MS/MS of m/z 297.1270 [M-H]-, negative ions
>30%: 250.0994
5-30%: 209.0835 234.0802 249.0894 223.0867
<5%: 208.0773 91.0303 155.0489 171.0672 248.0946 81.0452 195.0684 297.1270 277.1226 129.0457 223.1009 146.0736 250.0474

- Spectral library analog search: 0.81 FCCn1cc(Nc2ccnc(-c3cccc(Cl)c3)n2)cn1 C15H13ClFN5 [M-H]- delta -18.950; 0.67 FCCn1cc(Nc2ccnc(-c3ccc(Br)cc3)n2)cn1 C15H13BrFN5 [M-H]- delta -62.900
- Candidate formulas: C9H23ClN6OS (+0.1 ppm), C15H15FN6 (+0.2 ppm), C11H24Cl2N4O (+5.2 ppm); 32 CHNOPSFCl formulas within 10 ppm
- Formula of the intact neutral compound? C15H15FN6
- Formula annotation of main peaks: 250.0994 C13H10N6-, 249.0894 C13H9N6-, 234.0802 C13H8N5-
- Inferred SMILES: n1c(Nc2cnn(CCF)c2)cc(C)nc1-c1ccccn1
- MS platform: Bruker timsTOF Pro 2
- CE: 40 eV
- Collision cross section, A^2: 172.4
